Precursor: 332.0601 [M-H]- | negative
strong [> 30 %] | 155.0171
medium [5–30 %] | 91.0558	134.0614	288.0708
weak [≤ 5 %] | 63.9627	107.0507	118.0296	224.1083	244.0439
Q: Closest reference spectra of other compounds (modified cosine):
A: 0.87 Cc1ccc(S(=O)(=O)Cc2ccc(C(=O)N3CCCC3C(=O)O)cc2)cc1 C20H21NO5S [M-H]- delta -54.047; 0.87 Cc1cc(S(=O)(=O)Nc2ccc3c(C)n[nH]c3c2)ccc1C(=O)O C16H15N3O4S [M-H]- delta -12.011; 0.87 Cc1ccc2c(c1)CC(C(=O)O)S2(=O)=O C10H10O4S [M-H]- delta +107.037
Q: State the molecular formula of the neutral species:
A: C16H15NO5S
Q: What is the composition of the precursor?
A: C16H14NO5S-
Q: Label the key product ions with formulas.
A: 288.0708 C15H14NO3S-, 155.0171 C7H7O2S-, 134.0614 C8H8NO-
Q: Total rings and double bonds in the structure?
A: 10
Q: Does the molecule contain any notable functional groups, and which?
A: carboxylic acid; aniline nitrogen; sulfonamide; benzene ring
Q: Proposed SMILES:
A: Cc1ccc(S(=O)(=O)N2CCOc3ccccc32)c(C(=O)O)c1
Q: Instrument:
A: Bruker timsTOF Pro 2
Q: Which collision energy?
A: stepped 20/40/60 eV
Q: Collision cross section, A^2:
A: 248.1
